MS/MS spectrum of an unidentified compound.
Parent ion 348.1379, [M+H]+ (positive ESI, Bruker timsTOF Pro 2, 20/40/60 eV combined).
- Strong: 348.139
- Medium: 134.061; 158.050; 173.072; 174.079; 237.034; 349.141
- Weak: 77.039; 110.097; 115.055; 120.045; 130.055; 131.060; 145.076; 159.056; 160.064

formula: C17H21N3O3S
smiles: COc1ccccc1-n1cc(S(=O)(=O)N2CCC3(CCC3)C2)cn1
